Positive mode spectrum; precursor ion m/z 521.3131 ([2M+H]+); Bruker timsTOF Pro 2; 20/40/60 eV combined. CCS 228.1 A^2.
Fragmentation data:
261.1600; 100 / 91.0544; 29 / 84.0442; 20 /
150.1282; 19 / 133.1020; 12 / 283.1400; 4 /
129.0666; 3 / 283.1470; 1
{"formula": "C15H20N2O2", "fragments": "261.1600 C15H21N2O2+, 150.1282 C10H16N+, 133.1020 C10H13+, 91.0544 C7H7+, 84.0442 C4H6NO+", "diagnostic_ions": "91.0544 = benzyl/tropylium", "groups": "amide, lactam, benzene ring", "smiles": "CCC(CNC(=O)C1CCC(=O)N1)c1ccccc1"}
